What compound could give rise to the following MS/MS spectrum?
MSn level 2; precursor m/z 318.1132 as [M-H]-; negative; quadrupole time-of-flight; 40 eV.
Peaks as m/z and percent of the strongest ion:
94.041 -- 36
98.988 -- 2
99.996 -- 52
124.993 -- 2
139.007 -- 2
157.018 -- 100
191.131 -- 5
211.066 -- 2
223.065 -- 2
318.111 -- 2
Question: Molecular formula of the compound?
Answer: C15H18ClN5O
Question: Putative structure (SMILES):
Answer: CN(C(=O)c1cc(Cl)c[nH]1)C1CCCN(c2cccnn2)C1
Question: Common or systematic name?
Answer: 4-chloro-N-methyl-N-[1-(pyridazin-3-yl)piperidin-3-yl]-1H-pyrrole-2-carboxamide
